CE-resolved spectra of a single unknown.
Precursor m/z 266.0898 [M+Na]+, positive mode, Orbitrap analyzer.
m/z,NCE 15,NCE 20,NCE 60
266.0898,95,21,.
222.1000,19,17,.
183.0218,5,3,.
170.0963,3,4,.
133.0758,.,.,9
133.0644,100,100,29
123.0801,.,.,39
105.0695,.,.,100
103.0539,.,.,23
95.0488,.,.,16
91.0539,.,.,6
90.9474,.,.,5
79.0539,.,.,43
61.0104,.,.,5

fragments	222.1000 C12H13N3Na+, 79.0539 C6H7+
formula	C13H13N3O2
smiles	Cc1ccc(-n2nnc(C(=O)O)c2C2CC2)cc1
